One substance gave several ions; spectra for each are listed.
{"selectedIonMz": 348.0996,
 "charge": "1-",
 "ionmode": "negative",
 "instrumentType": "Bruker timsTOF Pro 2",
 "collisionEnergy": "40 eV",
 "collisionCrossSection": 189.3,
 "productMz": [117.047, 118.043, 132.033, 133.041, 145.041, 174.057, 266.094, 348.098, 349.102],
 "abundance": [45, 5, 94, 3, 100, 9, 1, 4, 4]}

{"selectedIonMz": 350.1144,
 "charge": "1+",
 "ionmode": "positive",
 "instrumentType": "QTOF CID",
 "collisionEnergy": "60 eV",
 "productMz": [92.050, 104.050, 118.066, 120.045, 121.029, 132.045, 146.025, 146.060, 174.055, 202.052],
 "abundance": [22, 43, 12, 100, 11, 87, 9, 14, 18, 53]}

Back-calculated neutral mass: 349.1069 from 348.0996 as [M-H]-, 349.1071 from 350.1144 as [M+H]+.
FORMULA: C19H15N3O4
FRAGMENTS: from the [M-H]- precursor, 174.057 C10H8NO2-, 145.041 C8H5N2O-, 133.041 C7H5N2O-, 132.033 C7H4N2O-, 117.047 C7H5N2-
SMILES: c12ccccc1N(C(=O)c1ccc(N3C(=O)CCC3=O)cc1)CC(=O)N2
